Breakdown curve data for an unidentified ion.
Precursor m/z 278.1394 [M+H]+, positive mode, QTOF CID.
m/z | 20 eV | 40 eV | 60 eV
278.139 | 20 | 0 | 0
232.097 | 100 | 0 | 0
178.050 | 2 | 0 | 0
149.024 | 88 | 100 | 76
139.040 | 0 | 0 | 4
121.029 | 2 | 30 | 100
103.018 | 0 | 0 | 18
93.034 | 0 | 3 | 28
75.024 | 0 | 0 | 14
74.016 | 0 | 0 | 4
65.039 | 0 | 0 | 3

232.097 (C13H14NO3+) dominates at low energy and 121.029 (C7H5O2+) at high energy.
{"formula": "C15H19NO4", "smiles": "CCOC1CCN(C(=O)c2ccc(C(=O)O)cc2)CC1", "name": "4-(4-ethoxypiperidine-1-carbonyl)benzoic acid"}
